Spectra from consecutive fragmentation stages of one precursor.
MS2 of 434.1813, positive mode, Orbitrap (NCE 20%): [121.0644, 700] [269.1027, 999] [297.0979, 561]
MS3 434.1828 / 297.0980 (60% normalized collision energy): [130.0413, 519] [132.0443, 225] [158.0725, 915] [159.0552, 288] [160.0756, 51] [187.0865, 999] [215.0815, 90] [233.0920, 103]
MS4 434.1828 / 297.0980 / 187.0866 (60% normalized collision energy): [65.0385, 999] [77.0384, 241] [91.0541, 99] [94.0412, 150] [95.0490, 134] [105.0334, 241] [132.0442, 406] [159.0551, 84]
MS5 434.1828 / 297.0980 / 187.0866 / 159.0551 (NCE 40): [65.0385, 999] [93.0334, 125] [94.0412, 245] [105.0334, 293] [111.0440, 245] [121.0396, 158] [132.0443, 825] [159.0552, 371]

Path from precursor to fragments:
C23H24N5O4+, minus C8H11NO gives C15H13N4O3+
Question: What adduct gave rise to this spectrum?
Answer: [M+H]+
Question: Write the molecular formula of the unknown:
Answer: C23H23N5O4
Question: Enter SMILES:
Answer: CCOc1ccc(-c2cc3c(=O)n(CC(=O)NCc4cccc(OC)c4)ncn3n2)cc1
